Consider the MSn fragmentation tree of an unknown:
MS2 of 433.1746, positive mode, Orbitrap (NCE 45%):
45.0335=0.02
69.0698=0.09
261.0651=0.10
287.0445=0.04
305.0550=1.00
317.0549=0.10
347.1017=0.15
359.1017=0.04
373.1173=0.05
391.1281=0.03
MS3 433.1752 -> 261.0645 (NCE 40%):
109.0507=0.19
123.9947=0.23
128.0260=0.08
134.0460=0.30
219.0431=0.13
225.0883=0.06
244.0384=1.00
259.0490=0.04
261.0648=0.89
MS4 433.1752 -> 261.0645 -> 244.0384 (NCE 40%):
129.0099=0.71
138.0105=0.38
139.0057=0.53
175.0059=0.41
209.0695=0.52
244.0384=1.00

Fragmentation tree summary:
C20H26ClN6O3+ -(C9H16O3)-> C11H10ClN6+ -(H3N)-> C11H7ClN5+
So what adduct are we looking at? [M+H]+
Composition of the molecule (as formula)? C20H25ClN6O3
SMILES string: CC(C)C(CO)Nc1nc(Nc2ccc(C(=O)O)c(Cl)c2)c2ncn(C(C)C)c2n1
Known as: Purvalanol B
